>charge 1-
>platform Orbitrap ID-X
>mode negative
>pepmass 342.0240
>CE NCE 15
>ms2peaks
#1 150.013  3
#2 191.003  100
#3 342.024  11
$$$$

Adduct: [M-H]-
Formula: C13H9N7OS2
Fragments: 191.003 C7H3N4OS-, 150.013 C6H4N3S-
Groups: amide, thioether, benzene ring, imidazole, pyrimidine
Smiles: O=C(CSc1ncnc2nc[nH]c12)Nc1cccc2nsnc12
